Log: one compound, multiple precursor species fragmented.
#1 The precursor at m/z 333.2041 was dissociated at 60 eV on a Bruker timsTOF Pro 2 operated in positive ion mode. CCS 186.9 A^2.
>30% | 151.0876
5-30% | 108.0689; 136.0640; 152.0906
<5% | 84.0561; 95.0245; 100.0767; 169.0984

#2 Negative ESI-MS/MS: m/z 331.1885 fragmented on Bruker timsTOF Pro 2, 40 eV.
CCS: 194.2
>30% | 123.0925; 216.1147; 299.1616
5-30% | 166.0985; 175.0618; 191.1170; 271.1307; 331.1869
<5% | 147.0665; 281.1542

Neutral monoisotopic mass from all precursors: 332.1968 from 333.2041 as [M+H]+; 332.1958 from 331.1885 as [M-H]-.
1. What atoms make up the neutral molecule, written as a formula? C16H24N6O2
2. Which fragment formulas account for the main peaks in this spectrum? from the [M+H]+ precursor, 151.0876 C8H11N2O+, 108.0689 C6H8N2+, 95.0245 C4H3N2O+
3. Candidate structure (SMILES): COC1CC(c2nncn2C)N(C(=O)c2cc(C(C)(C)C)n[nH]2)C1
